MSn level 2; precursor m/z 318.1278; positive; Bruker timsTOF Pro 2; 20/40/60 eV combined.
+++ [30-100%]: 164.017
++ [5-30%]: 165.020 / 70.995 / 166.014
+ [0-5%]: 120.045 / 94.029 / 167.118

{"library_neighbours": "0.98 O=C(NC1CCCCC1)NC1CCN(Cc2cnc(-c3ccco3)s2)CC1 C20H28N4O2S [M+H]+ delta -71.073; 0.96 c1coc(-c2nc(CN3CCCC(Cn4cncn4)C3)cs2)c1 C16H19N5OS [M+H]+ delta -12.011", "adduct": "[M+H]+", "neutral_mass": "317.1198", "formula": "C16H19N3O2S", "fragments": "164.017 C8H6NOS+, 120.045 C7H6NO+, 94.029 C5H4NO+", "rdbe": "9", "smiles": "O=C(NC1CC1)C1CCCN1Cc1cnc(-c2ccco2)s1"}
